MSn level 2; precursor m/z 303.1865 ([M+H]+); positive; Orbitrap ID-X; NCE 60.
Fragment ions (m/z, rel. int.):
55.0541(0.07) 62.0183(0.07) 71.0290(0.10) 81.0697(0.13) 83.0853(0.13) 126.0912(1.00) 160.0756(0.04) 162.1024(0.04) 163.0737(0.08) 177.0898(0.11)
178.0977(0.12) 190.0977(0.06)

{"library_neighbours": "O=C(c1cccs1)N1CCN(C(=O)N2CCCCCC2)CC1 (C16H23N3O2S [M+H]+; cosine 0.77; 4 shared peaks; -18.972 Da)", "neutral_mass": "302.1806", "formula": "C15H24F2N2O2", "groups": "amide", "smiles": "CC(C)NC(=O)C1CCCC(NC(=O)C2C(C)C2(F)F)C1"}
